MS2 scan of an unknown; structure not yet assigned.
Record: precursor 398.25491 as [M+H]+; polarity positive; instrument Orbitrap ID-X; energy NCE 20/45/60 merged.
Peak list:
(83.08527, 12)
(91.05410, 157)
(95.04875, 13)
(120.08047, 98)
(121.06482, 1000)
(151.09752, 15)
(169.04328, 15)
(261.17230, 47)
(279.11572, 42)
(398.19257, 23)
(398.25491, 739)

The [M+H]+ assignment implies a neutral mass of 398.25491 - 1.0073 = 397.2476 Da.
There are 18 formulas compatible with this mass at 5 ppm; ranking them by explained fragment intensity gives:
C22H31N5O2 -0.4 ppm, 96%
C19H32FN5O3 -3.2 ppm, 96%
C21H35NO6 +3.0 ppm, 95%
C20H36N3O3P -4.5 ppm, 95%
C21H36ClN3O2 -5.0 ppm, 95%
In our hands C22H31N5O2 and C19H32FN5O3 covered the product ions equally; we went with C22H31N5O2 (-0.4 ppm, RDBE 10).
Going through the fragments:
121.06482 C8H9O+, loss of C14H23N5O; methoxybenzyl
120.08047 C8H10N+, loss of C14H22N4O2
91.05410 C7H7+, loss of C15H25N5O2; benzyl/tropylium
Explained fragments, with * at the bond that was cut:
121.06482 *Cc1ccc(OC)cc1
91.05410 *Cc1ccc(*)cc1
Identity: 3-{1-[6-(ETHYLAMINO)PYRIMIDIN-4-YL]PIPERIDIN-4-YL}-N-[(4-METHOXYPHENYL)METHYL]PROPANAMIDE, C22H31N5O2, structure CCNc1cc(N2CCC(CCC(=O)NCc3ccc(OC)cc3)CC2)ncn1.
